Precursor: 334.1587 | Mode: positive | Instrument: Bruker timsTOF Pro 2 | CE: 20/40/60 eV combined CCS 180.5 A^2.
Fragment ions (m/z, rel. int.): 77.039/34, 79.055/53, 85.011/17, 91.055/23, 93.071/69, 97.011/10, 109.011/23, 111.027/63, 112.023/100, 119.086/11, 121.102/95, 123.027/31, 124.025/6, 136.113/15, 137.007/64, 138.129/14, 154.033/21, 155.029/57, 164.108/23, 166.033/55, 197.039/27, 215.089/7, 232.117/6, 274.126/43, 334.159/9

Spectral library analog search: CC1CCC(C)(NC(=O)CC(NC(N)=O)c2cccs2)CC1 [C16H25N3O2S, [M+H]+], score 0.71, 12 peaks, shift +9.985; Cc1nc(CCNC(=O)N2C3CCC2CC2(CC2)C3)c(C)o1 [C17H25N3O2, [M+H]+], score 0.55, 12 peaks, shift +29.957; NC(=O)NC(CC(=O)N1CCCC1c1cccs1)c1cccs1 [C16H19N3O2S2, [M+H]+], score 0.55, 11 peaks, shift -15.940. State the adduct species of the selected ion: [M+H]+. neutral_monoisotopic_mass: 333.1511. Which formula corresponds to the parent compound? C17H23N3O2S. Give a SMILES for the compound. NC(=O)NC(CC(=O)N1CC2(CCC2)C1C1CC1)c1cccs1.
